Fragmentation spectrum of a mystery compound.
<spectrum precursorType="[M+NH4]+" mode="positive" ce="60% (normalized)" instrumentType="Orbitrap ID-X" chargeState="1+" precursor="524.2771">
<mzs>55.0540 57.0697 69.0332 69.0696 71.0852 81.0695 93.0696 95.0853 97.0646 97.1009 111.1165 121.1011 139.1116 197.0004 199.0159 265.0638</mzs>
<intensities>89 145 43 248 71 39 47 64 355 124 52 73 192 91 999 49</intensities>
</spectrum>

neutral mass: 506.2435
precursor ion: C28H43ClNO6+
fragments: 199.0159 C9H8ClO3+, 97.0646 C6H9O+, 69.0696 C5H9+
diagnostic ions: 69.0696 = prenyl cation; 57.0697 = butyl cation
formula: C28H39ClO6
rdbe: 9
class: Organooxygen compounds / Carbonyl compounds
groups: ester; ketone; aldehyde; phenol; benzene ring; aryl chloride
smiles: CC(=CCc1c(O)c(Cl)c(C)c(C=O)c1O)C(CC1(C)C(C)CCC(=O)C1C)OC(=O)CC(C)C
name: Cylindrol A4
reported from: Thelonectria lucida
